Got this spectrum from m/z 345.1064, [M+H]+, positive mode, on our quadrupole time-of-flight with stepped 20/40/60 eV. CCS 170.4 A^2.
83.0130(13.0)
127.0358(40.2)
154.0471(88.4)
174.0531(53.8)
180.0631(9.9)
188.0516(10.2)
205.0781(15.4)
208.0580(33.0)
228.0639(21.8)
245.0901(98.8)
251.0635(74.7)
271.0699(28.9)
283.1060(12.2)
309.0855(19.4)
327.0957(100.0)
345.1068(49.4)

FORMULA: C15H15F3N2O4
PRECURSOR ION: C15H16F3N2O4+
NEUTRAL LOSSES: H2O (water) to 327.0957
SMILES: CC(C(=O)O)C(=O)NC1CCN(c2ccccc2C(F)(F)F)C1=O
